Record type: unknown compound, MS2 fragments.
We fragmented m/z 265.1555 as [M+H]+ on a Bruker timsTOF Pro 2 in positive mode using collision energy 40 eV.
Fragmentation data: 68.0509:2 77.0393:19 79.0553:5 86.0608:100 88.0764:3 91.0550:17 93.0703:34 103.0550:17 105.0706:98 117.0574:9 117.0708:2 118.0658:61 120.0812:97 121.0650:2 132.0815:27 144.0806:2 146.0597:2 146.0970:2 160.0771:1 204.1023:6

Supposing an [M+H]+ ion, M works out to 265.1555 - 1.0073 = 264.1482 Da.
Got 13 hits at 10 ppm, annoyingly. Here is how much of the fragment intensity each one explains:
C14H20N2O3 +3.1 ppm, 100%
C12H17FN6 -6.2 ppm, 78%
C8H21N6O2P +7.1 ppm, 38%
C7H17FN8O2 +9.0 ppm, 93%
We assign C14H20N2O3, which fits the MS/MS peaks best (+3.1 ppm; RDBE = 6).
Subformula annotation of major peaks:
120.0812 C8H10N+, loss of C6H11NO3
118.0658 C8H8N+, loss of C6H13NO3
105.0706 C8H9+, loss of C6H12N2O3
93.0703 C7H9+, loss of C7H12N2O3
86.0608 C4H8NO+, loss of C10H13NO2
Candidate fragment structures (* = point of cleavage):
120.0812 *Cc1ccccc1CN*
118.0658 *Cc1ccccc1CN*
105.0706 *Cc1ccccc1C*
86.0608 *C1CNCCO1
Note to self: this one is COCc1ccccc1CNC(=O)C1CNCCO1, C14H20N2O3.
Some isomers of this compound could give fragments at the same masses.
